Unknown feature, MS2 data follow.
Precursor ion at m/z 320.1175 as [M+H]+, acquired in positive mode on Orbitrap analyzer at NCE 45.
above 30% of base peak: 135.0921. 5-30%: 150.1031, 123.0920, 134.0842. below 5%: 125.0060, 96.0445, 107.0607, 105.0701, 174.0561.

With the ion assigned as [M+H]+, the free molecule has mass 320.1175 - 1.0073 = 319.1102.
Accurate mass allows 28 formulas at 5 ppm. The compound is C16H18ClN3O2 (+4.6 ppm, 9 rings plus double bonds).
Interpretation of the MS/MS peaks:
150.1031 C8H12N3+, loss of C8H7ClO2
135.0921 C8H11N2+, loss of C8H8ClNO2
134.0842 C8H10N2+, loss of C8H9ClNO2
123.0920 C7H11N2+, loss of C9H8ClNO2
107.0607 C6H7N2+, loss of C10H12ClNO2
Fragment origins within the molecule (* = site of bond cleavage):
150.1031 *NCc1cnn2c1CCCC2
135.0921 *Cc1cnn2c1CCCC2
134.0842 *Cc1cnn2c1CCCC2
123.0920 *c1cnn2c1CCCC2
Formula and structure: C16H18ClN3O2; O=C(COc1ccc(Cl)cc1)NCc1cnn2c1CCCC2
